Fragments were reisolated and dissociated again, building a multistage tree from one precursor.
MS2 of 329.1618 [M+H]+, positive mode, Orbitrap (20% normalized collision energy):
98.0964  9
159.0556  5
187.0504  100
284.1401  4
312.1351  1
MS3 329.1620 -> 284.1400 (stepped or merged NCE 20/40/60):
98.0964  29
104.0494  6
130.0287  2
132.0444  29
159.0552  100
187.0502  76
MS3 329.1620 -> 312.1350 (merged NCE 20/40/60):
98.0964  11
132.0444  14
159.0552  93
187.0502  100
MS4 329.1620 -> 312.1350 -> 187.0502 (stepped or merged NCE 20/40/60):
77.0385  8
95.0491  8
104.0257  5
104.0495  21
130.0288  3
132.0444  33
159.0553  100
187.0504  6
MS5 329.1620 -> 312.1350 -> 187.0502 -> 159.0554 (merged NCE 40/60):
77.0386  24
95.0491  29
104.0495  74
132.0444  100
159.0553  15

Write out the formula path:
C17H21N4O3+ -(CH3NO)-> C16H18N3O2+
C17H21N4O3+ -(H3N)-> C17H18N3O3+ -(C7H11NO)-> C10H7N2O2+ -(CO)-> C9H7N2O+
FORMULA: C17H20N4O3
SMILES: NC(=O)C1(NC(=O)Cn2ncc3ccccc3c2=O)CCCCC1
NAME: 1-[2-(1-oxo-1,2-dihydrophthalazin-2-yl)acetamido]cyclohexane-1-carboxamide
